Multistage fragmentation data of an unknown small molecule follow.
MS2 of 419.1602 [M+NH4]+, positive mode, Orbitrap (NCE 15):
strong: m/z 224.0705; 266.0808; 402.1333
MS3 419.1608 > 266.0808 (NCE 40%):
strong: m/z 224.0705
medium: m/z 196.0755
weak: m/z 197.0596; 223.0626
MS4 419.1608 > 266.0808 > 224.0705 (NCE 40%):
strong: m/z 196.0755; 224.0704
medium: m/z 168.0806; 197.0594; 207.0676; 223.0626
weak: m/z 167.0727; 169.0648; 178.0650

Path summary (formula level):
C24H23N2O5+ -(C8H11NO2)-> C16H12NO3+ -(C2H2O)-> C14H10NO2+
formula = C24H19NO5
class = Phenol esters
smiles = CC(=O)Oc1ccc(C2(c3ccc(OC(C)=O)cc3)C(=O)Nc3ccccc32)cc1
name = Oxyphenisatin acetate
